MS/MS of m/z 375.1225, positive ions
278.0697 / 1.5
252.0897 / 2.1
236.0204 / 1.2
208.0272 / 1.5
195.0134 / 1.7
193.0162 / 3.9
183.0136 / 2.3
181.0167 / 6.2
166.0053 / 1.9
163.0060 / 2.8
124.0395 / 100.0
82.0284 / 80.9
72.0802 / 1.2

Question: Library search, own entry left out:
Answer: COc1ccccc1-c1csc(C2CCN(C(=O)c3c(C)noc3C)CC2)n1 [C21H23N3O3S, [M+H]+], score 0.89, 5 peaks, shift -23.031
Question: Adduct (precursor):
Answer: [M+H]+
Question: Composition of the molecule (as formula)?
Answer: C18H19ClN4O3
Question: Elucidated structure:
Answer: CCCN(Cc1nc2cc(Cl)ccc2c(=O)[nH]1)C(=O)c1c(C)noc1C
Question: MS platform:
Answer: Bruker timsTOF Pro 2
Question: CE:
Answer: 40 eV
Question: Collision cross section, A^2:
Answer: 187.0
